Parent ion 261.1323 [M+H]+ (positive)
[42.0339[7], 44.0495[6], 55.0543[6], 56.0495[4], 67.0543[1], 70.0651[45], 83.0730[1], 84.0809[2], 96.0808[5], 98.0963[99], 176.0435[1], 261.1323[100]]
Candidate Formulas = C11H15F3N4 (+0.5 ppm), C9H12N10 (+1.5 ppm), C13H21FO2S (+1.5 ppm), C12H20O6 (-3.7 ppm), C8H16F4N4O (-3.8 ppm)
Formula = C11H15F3N4
Fragments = 98.0963 C6H12N+, 70.0651 C4H8N+, 55.0543 C4H7+, 44.0495 C2H6N+, 42.0339 C2H4N+
Rdbe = 5
Smiles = CN1CCCC1CNc1nccc(C(F)(F)F)n1
Instrument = Orbitrap ID-X
Collision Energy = merged NCE 20/45/60
